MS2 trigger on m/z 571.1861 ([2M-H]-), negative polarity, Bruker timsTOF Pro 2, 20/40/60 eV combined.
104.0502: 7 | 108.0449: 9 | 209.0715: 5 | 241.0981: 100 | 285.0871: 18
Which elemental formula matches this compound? C15H14N2O4
Main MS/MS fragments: 285.0871 C15H13N2O4-; 241.0981 C14H13N2O2-; 209.0715 C13H9N2O-; 108.0449 C6H6NO-; 104.0502 C7H6N-
Which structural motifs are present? carboxylic acid; amide; methoxy; benzene ring; pyridine
SMILES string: COc1ccc(C(=O)NC(C(=O)O)c2ccccc2)cn1
